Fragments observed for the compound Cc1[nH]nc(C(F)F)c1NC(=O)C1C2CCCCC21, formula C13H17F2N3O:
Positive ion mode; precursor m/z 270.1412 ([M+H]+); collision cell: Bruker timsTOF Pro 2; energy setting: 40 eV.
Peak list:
77.039 | 59; 79.055 | 207; 81.070 | 291; 93.070 | 58; 95.086 | 317; 123.081 | 556; 128.062 | 185; 132.056 | 492; 135.055 | 59; 136.051 | 102; 150.067 | 999; 162.067 | 309; 168.059 | 52; 182.073 | 71; 188.082 | 65; 230.129 | 57
